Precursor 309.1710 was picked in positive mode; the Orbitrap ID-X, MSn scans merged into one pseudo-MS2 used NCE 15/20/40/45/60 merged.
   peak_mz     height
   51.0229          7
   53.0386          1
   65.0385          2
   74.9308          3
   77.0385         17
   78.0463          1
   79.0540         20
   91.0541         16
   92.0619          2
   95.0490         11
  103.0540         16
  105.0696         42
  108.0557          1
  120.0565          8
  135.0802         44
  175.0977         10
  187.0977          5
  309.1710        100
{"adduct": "[M+H]+", "formula": "C18H20N4O", "precursor_ion": "C18H21N4O+", "fragments": "175.0977 C9H11N4+; 135.0802 C9H11O+; 105.0696 C8H9+; 103.0540 C8H7+; 95.0490 C6H7O+; 91.0541 C7H7+; 79.0540 C6H7+; 77.0385 C6H5+", "smiles": "COc1cccc(CCNc2nccn3nc(C4CC4)cc23)c1"}
